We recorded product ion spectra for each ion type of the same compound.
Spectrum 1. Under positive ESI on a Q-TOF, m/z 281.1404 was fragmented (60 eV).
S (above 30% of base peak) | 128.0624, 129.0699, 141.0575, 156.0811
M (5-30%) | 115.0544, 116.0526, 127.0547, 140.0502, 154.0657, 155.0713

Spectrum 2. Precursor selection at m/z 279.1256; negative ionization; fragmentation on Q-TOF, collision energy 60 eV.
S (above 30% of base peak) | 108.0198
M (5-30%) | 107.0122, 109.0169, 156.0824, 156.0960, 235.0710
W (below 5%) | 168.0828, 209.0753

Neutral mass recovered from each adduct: 280.1331 from 281.1404 as [M+H]+; 280.1329 from 279.1256 as [M-H]-.
formula	C16H16N4O
fragments	from the [M+H]+ precursor, 156.0811 C11H10N+; 154.0657 C11H8N+; 141.0575 C10H7N+; 140.0502 C10H6N+; 127.0547 C10H7+
smiles	Cc1ccc2cc(C(=O)Nc3cnn(C)c3)c(C)nc2c1
